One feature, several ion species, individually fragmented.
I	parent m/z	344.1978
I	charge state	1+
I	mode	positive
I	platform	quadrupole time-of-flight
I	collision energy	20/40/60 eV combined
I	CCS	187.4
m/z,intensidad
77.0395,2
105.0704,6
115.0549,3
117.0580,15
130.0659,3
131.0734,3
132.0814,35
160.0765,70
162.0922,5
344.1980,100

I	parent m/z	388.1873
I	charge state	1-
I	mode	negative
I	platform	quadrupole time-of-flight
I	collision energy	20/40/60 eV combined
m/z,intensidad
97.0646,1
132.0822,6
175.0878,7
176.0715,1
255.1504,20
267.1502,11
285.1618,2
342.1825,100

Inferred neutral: 343.1905 from 344.1978 as [M+H]+; 343.1891 from 388.1873 as [M+HCOO]-
formula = C19H25N3O3
fragments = from the [M+HCOO]- precursor, 342.1825 C19H24N3O3-; 267.1502 C17H19N2O-; 255.1504 C16H19N2O-; 175.0878 C10H11N2O-; 132.0822 C9H10N-
smiles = N(C)C(=O)C12CCOCC1CN(C(=O)c1ccc(C3CC3)nc1C)C2
